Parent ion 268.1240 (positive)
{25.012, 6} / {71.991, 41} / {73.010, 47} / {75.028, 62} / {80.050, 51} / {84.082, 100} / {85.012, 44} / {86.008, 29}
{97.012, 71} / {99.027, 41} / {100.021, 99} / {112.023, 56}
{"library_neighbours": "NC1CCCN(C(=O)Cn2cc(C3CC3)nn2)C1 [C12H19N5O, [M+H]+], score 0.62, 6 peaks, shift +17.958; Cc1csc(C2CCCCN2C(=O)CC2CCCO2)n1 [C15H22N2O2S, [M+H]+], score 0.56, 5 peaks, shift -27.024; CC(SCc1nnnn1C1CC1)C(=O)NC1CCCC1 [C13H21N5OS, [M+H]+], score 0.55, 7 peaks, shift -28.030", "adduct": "[M+H]+", "formula": "C11H17N5OS", "fragments": "112.023 C5H6NS+; 100.021 C4H6NS+; 84.082 C5H10N+; 80.050 C5H6N+; 75.028 C3H7S+", "smiles": "CC(SCc1nnnn1C1CC1)C(=O)NC1CC1", "instrument": "Bruker timsTOF Pro 2", "collision_energy": "60 eV"}
